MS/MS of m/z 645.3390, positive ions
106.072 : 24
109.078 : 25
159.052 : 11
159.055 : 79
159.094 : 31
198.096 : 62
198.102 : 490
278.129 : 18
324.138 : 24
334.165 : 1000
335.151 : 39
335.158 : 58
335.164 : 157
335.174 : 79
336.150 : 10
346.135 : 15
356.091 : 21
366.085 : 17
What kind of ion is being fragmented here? [2M+Na]+. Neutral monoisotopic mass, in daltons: 311.1746. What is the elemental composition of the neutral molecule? C17H21N5O. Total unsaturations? 10. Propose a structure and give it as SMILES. c1cccc2nc(NC(=O)Cn3nc(C)cc3C)n(CCC)c12. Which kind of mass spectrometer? Bruker timsTOF Pro 2. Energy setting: 60 eV. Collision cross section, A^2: 248.5.
